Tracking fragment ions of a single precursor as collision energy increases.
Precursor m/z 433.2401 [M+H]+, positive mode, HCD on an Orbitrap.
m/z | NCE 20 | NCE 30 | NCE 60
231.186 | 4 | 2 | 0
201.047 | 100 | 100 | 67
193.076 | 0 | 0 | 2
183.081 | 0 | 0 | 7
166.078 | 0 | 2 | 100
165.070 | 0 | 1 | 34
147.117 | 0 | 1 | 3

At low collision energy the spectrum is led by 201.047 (C13H10Cl+); at high energy, 166.078 (C13H10+) takes over.
{"formula": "C28H33ClN2", "name": "Buclizine", "smiles": "CC(C)(C)c1ccc(CN2CCN(C(c3ccccc3)c3ccc(Cl)cc3)CC2)cc1"}
